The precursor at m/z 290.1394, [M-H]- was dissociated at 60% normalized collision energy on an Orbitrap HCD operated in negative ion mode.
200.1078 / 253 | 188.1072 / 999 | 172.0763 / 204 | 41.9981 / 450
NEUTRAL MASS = 291.1471
CANDIDATE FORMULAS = C14H23F2NOS (-0.6 ppm), C16H21NO4 (-1.3 ppm), C9H21N7O2S (-3.7 ppm), C7H20F3N7S (+4.7 ppm); 9 CHNOPSFCl formulas within 5 ppm
FORMULA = C16H21NO4
FRAGMENTS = 200.1078 C13H14NO-; 188.1072 C12H14NO-; 172.0763 C11H10NO-; 41.9981 CNO-
DIAGNOSTIC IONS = 41.9981 = cyanate
SMILES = O=C(O)CCN(Cc1ccccc1)C(=O)C1CCOCC1
